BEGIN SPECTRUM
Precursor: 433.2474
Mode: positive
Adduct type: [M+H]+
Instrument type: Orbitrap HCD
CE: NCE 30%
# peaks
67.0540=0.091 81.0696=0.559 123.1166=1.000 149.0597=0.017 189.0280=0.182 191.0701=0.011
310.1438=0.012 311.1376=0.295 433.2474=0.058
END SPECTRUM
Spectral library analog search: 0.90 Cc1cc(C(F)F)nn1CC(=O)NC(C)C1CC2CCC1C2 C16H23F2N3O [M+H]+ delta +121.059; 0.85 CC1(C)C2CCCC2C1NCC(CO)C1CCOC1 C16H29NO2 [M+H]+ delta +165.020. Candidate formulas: C22H32F4N2O2 (+0.3 ppm), C21H33N6O2P (-0.3 ppm), C25H34F2N2S (-2.2 ppm), C17H33ClF4N6 (+2.3 ppm), C15H38ClN6O4P (+4.8 ppm); 48 CHNOPSFCl formulas within 5 ppm. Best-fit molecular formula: C22H32F4N2O2. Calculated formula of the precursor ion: C22H33F4N2O2+. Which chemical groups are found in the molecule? amide. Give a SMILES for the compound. CC(NC(=O)C(F)(F)C(F)(F)C(=O)NC(C)C1CC2CCC1C2)C1CC2CCC1C2.
